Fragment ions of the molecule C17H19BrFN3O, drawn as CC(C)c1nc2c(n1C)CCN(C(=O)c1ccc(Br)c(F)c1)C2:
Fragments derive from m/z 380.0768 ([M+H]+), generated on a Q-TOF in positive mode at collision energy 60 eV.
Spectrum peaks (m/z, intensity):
Peak m/z:
94.0220,121.0760,135.0921,136.0996,151.1236,172.9405,200.9366
rel_int:
38,35,208,164,246,569,999
annotation:
C6H3F+,C7H9N2+,C8H11N2+,C8H12N2+,-,C6H3BrF+,-
CCS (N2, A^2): 187.5
